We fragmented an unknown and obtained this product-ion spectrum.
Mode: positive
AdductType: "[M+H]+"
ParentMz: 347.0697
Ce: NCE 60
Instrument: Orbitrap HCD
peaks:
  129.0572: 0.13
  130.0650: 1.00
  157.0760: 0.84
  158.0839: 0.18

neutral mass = 346.0623
precursor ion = C16H15N2O5S+
fragments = 158.0839 C10H10N2+, 157.0760 C10H9N2+, 130.0650 C9H8N+
formula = C16H14N2O5S
rdbe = 11
groups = carboxylic acid; aniline nitrogen; sulfonamide; benzene ring; pyridine; furan
smiles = Cc1oc(C(=O)O)cc1S(=O)(=O)N(C)c1cccc2cccnc12
